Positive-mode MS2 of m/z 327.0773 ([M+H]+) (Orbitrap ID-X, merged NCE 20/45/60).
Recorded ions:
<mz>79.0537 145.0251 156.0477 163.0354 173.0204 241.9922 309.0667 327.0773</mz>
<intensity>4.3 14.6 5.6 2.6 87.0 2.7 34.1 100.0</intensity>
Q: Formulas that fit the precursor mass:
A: C9H12F6N2O4 (-0.3 ppm), C11H16ClF5O3 (-2.4 ppm), C19H15ClO3 (-2.9 ppm); 45 CHNOPSFCl formulas within 5 ppm
Q: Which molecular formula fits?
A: C19H15ClO3
Q: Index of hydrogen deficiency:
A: 12
Q: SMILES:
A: Cc1cc(Cl)ccc1OCC(=O)Oc1cccc2ccccc12
Q: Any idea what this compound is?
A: 1-naphthyl (4-chloro-2-methylphenoxy)acetate
